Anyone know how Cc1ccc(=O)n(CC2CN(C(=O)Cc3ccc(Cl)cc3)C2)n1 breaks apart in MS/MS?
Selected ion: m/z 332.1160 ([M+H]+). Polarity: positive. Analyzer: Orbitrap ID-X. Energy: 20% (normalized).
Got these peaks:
[
[70.0650] 27 = C4H8N+
[111.0551] 28 = C5H7N2O+
[135.0915] 3 = C8H11N2+
[151.0864] 10 = C8H11N2O+
[163.0865] 60 = C9H11N2O+
[180.1131] 10 = C9H14N3O+
[181.0971] 45
[222.0680] 32 = C12H13ClNO+
[332.1156] 100 = C17H19ClN3O2+
]
